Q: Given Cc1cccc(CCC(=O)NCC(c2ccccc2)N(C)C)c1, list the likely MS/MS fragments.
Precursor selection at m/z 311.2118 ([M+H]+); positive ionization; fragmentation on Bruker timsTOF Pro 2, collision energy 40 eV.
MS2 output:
low abundance [0-5%]: [77.0386 [C6H5+]	91.0544 [C7H7+]	93.0702 [C7H9+]	117.0700 [C9H9+]]
less abundant [5-30%]: [103.0545 [C8H7+]	105.0702 [C8H9+]]
abundant [30-100%]: [119.0858 [C9H11+]	120.0811 [C8H10N+]]
